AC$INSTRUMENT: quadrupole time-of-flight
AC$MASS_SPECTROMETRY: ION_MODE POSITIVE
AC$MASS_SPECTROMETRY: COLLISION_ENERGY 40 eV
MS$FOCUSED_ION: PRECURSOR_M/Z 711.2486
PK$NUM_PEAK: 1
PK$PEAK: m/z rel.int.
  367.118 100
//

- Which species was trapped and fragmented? [2M+Na]+
- Formula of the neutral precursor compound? C17H17FN4O3
